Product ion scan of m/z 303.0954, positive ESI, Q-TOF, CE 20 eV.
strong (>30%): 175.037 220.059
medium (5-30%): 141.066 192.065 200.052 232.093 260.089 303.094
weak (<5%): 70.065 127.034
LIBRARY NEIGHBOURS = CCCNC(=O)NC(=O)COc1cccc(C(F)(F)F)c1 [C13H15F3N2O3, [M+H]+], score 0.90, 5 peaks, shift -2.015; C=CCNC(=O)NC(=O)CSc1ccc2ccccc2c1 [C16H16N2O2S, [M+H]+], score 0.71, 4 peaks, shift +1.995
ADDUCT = [M+H]+
CANDIDATE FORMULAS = C8H19N2O8P (+0.7 ppm), C13H13F3N2O3 (+1.0 ppm), C11H10N8O3 (+1.8 ppm), C18H16ClFO (+2.5 ppm), C15H14N2O5 (-7.1 ppm); 52 CHNOPSFCl formulas within 10 ppm
FORMULA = C13H13F3N2O3
FRAGMENTS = 220.059 C9H9F3NO2+, 200.052 C9H8F2NO2+, 175.037 C8H6F3O+
SMILES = O=C(COc1cccc(C(F)(F)F)c1)NC(=O)NC1CC1
NAME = 3-cyclopropyl-1-{2-[3-(trifluoromethyl)phenoxy]acetyl}urea
